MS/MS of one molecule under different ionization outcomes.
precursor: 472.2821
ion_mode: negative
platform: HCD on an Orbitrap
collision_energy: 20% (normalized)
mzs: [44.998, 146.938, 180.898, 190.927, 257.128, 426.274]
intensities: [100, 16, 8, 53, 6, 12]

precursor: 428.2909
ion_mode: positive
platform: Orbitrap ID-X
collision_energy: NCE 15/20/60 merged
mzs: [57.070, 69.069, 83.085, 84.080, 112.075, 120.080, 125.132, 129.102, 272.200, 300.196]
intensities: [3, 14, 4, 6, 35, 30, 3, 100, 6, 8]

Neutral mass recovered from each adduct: 427.2839 from 472.2821 as [M+HCOO]-; 427.2836 from 428.2909 as [M+H]+.
Q: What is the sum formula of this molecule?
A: C25H37N3O3
Q: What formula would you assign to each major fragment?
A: from the [M+H]+ precursor, 300.196 C19H26NO2+; 129.102 C6H13N2O+; 120.080 C8H10N+; 112.075 C6H10NO+; 69.069 C5H9+
Q: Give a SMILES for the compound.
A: CC(C)C1CCC(C(=O)NC(Cc2ccccc2)C(=O)N2CCC(C(N)=O)CC2)CC1
